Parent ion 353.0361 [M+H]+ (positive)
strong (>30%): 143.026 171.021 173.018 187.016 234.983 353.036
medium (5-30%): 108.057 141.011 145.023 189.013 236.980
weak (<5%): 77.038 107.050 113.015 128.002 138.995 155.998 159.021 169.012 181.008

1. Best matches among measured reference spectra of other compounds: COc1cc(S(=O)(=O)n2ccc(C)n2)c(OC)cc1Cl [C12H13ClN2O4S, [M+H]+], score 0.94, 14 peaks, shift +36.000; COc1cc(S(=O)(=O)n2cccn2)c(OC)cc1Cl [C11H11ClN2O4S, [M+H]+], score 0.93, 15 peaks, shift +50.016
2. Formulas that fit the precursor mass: C15H13ClN2O4S (+1.0 ppm), C7H9ClF4N6O4 (-6.2 ppm), C12H8F4N2O6 (-8.6 ppm); 151 CHNOPSFCl formulas within 10 ppm
3. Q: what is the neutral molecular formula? C15H13ClN2O4S
4. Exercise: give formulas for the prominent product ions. 234.983 C8H8ClO4S+; 171.021 C8H8ClO2+; 143.026 C7H8ClO+
5. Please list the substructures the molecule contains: methoxy, benzene ring, imidazole, aryl chloride
6. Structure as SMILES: COc1cc(S(=O)(=O)n2cnc3ccccc32)c(OC)cc1Cl
7. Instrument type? Bruker timsTOF Pro 2
8. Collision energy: 20 eV
9. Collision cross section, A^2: 174.8
